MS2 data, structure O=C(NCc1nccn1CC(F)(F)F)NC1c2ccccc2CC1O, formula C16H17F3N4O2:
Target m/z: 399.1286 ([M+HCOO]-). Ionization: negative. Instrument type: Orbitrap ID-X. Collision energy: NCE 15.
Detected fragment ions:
44.9982 Th, 17; 136.0521 Th, 31; 138.0477 Th, 24; 156.0459 Th, 60; 174.0565 Th, 100; 293.1050 Th, 72; 313.1112 Th, 7; 333.1174 Th, 7; 353.1235 Th, 9
